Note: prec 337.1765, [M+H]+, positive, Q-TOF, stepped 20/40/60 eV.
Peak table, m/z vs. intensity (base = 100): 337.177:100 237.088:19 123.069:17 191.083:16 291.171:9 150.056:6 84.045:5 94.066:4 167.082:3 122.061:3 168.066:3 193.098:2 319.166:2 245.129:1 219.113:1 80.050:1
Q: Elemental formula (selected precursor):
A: C17H25N2O5+
Q: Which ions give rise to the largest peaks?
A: 291.171 C16H23N2O3+; 237.088 C11H13N2O4+; 191.083 C10H11N2O2+; 167.082 C8H11N2O2+; 150.056 C8H8NO2+; 123.069 C7H9NO+; 94.066 C6H8N+; 84.045 C4H6NO+
Q: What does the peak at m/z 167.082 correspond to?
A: C8H11N2O2+
Q: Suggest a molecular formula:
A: C17H24N2O5
Q: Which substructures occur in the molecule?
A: carboxylic acid; amide
Q: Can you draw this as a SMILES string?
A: CCOC1CC(NC(=O)c2oc(C3CC3)nc2C)(C(=O)O)C1(C)C
